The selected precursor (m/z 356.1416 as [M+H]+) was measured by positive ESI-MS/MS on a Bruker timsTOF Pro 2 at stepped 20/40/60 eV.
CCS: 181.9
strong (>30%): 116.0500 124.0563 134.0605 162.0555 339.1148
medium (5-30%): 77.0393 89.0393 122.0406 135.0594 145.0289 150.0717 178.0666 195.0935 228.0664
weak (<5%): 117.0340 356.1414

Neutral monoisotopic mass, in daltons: 355.1332
Anyone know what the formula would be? C19H18FN3O3
Fragment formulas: 339.1148 C19H16FN2O3+; 145.0289 C9H5O2+; 134.0605 C8H8NO+; 124.0563 C7H7FN+; 116.0500 C8H6N+
Annotated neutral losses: H3N (ammonia) to 339.1148
Structure, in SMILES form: NC(=O)c1ccccc1CC(=O)NC1CCN(c2ccccc2F)C1=O
